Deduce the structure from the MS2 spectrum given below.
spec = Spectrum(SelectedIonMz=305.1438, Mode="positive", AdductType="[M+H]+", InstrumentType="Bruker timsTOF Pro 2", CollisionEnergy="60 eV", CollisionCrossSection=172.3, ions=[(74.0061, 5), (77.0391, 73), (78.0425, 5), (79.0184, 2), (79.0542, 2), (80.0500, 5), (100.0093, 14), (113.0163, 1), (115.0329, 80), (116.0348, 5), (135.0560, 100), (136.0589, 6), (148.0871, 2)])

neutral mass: 304.1358
precursor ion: C15H21N4OS+
formula: C15H20N4OS
rdbe: 8
groups: amide; pyrazole; thiazole
smiles: C1CC1c1cc(C(=O)N(C)c2nccs2)nn1C(C)(C)C
